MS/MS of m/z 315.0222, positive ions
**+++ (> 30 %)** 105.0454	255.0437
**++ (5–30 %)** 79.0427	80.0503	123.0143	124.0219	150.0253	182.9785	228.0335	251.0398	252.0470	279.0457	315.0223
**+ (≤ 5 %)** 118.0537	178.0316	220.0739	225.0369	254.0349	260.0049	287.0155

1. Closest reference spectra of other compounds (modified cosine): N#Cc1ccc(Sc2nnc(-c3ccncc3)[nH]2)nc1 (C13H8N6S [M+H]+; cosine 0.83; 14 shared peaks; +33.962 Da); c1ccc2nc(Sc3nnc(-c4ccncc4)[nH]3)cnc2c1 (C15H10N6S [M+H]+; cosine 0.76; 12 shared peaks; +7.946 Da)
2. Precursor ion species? [M+H]+
3. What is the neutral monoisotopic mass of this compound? 314.0141
4. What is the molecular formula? C13H7ClN6S
5. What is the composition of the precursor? C13H8ClN6S+
6. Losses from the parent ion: ClH (hydrogen chloride) to 279.0457
7. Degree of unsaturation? 13
8. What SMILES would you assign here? c1(Sc2nnc(-c3ccncc3)[nH]2)ncc(C#N)cc1Cl
9. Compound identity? 5-chloro-6-{[5-(pyridin-4-yl)-4H-1,2,4-triazol-3-yl]sulfanyl}pyridine-3-carbonitrile
10. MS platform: Bruker timsTOF Pro 2
11. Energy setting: 40 eV
12. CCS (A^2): 175.7
